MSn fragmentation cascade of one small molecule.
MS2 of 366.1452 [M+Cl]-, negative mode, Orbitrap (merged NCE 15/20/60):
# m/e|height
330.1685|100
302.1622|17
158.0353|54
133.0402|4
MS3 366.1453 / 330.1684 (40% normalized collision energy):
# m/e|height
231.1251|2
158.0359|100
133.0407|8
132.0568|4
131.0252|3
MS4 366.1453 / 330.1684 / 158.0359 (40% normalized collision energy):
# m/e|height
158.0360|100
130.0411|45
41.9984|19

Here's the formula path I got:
C15H21ClN7O2-, minus ClH gives C15H20N7O2-
Q: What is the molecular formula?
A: C15H21N7O2
Q: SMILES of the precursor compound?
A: CC(O)CN1CCN(C(=O)Nc2ccc(-n3cnnn3)cc2)CC1
